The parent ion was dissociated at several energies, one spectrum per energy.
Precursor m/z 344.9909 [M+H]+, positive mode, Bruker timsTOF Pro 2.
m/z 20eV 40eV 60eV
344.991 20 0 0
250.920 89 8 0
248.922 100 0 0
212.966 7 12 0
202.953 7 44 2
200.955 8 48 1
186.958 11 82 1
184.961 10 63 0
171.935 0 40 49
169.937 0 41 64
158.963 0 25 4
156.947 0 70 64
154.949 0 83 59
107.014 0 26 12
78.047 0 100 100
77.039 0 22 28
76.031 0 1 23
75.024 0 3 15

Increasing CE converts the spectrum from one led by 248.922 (C7H6BrO3S+) to one led by 78.047 (C6H6+).
FRAGMENTS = 248.922 C7H6BrO3S+; 184.961 C7H6BrO+; 169.937 C6H3BrO+; 154.949 C6H4Br+; 78.047 C6H6+; 77.039 C6H5+; 76.031 C6H4+; 75.024 C6H3+
FORMULA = C12H13BrN2O3S
SMILES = COc1cc(S(=O)(=O)n2nc(C)cc2C)ccc1Br
NAME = 1-(4-bromo-3-methoxybenzenesulfonyl)-3,5-dimethyl-1H-pyrazole
